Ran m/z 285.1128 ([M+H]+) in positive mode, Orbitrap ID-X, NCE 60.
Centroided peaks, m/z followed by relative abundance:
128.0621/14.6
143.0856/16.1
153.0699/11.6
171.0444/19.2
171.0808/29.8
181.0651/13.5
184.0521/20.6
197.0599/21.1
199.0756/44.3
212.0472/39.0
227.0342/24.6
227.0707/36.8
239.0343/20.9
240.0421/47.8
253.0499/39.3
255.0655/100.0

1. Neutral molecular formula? C17H16O4
2. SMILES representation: C=CC(C)(C)c1c2ccoc2c(OC)c2oc(=O)ccc12
3. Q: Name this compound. Benahorin
